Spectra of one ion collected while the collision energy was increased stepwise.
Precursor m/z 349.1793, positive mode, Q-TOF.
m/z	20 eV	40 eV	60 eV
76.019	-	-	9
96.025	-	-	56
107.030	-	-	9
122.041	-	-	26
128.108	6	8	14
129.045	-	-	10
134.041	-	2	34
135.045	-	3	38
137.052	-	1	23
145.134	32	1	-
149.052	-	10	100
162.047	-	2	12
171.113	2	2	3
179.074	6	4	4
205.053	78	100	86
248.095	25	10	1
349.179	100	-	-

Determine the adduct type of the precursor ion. [M+H]+. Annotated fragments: 248.095 C11H11FN5O+, 205.053 C9H6FN4O+, 162.047 C8H5FN3+, 145.134 C7H17N2O+, 128.108 C7H14NO+, 96.025 C5H3FN+. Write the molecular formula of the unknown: C16H21FN6O2. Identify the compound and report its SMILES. N(CCN1CCOC(C)C1)C(=O)Nc1ccn(-c2ncccc2F)n1. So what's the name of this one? 3-[1-(3-fluoropyridin-2-yl)-1H-pyrazol-3-yl]-1-[2-(2-methylmorpholin-4-yl)ethyl]urea.
